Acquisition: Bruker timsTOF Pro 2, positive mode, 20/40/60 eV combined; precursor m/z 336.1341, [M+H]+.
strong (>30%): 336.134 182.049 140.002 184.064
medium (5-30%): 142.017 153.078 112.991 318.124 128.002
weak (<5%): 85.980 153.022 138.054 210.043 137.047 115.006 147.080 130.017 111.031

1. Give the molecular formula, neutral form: C14H18ClN7O
2. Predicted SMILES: c1(N2CCCC2)ncc(Cl)c(C(=O)Nc2nnc(C(C)C)[nH]2)n1
